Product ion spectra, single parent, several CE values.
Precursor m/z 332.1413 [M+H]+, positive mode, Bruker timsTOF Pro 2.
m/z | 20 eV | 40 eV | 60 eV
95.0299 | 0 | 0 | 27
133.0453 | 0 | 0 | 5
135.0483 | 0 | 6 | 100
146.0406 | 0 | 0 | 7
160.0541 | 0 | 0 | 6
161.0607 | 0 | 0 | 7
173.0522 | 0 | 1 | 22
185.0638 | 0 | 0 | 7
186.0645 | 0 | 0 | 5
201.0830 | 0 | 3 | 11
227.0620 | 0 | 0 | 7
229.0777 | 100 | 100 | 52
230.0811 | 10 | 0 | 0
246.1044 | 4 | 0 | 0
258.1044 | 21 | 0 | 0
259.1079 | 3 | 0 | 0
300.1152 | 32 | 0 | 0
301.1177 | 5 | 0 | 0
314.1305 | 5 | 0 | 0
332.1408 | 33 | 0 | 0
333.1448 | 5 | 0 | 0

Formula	C17H18FN3O3
Smiles	COC(=O)CCNC(=O)c1nn(-c2ccc(F)cc2)c2c1CCC2
